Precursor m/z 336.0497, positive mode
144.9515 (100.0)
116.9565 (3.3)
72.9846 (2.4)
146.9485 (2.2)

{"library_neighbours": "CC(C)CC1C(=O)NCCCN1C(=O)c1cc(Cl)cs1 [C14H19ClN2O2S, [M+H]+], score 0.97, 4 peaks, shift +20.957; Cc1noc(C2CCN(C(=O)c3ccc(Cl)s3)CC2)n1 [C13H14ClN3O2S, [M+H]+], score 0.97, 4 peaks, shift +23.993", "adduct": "[M+H]+", "candidate_formulas": "C14H5F4N5O (-1.8 ppm), C13H18ClNO3S2 (+2.3 ppm), C11H6FN7O5 (+2.9 ppm), C9H16Cl2FN3O5 (-8.0 ppm); 95 CHNOPSFCl formulas within 10 ppm", "formula": "C13H18ClNO3S2", "fragments": "144.9515 C5H2ClOS+; 116.9565 C4H2ClS+", "smiles": "c1cc(Cl)sc1C(=O)N(C)C1CCCCC1S(C)(=O)=O", "instrument": "Bruker timsTOF Pro 2", "collision_energy": "40 eV", "ccs": "168.5"}
